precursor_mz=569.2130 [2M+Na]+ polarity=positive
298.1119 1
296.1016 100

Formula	C14H15N3O3
Instrument	Bruker timsTOF Pro 2
Collision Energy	20 eV
Ccs	238.2
